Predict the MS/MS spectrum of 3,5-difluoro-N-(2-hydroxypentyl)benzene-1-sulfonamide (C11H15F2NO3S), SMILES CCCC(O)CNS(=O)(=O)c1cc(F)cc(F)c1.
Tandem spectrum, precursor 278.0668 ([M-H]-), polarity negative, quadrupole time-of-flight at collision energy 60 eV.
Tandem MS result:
93.0140 | 100 C6H2F-; 113.0212 | 57 C6H3F2-; 128.0320 | 49; 73.0076 | 25 C6H-; 88.0186 | 19; 108.0250 | 16; 129.0156 | 11; 77.9647 | 7 NO2S-; 89.0026 | 6; 87.0110 | 5
CCS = 158.4
